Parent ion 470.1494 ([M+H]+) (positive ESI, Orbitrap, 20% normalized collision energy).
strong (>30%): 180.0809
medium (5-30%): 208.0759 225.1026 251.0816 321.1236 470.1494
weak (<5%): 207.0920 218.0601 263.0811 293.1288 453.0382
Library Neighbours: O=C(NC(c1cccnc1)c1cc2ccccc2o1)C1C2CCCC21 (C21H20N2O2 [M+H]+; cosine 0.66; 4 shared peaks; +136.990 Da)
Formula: C22H20F5N3O3
Precursor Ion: C22H21F5N3O3+
Fragments: 321.1236 C19H17N2O3+, 251.0816 C15H11N2O2+, 225.1026 C14H13N2O+, 208.0759 C14H10NO+, 180.0809 C13H10N+
Smiles: CC(C)(C(=O)NCC(F)(F)C(F)(F)F)C(=O)NC1C(=O)Nc2ccccc2-c2ccccc21
